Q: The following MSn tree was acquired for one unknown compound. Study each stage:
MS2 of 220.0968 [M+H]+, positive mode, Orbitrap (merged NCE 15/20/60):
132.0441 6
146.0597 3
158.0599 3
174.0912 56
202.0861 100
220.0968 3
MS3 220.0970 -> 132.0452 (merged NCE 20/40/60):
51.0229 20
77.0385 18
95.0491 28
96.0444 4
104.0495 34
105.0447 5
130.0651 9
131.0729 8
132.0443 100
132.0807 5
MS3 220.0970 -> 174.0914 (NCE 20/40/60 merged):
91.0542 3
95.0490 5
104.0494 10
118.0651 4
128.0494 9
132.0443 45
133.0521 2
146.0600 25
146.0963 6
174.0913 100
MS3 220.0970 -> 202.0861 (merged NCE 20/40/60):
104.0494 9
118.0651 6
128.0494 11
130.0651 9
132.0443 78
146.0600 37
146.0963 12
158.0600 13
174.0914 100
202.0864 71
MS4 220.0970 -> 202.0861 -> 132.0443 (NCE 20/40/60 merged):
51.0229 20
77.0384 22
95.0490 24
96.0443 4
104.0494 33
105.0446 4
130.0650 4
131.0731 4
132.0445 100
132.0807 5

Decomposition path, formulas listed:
C12H14NO3+ -(C4H8O2)-> C8H6NO+
C12H14NO3+ -(CH2O2)-> C11H12NO+
C12H14NO3+ -(H2O)-> C12H12NO2+ -(C4H6O)-> C8H6NO+
FORMULA	C12H13NO3
SMILES	O=C(O)CCC1Cc2ccccc2NC1=O
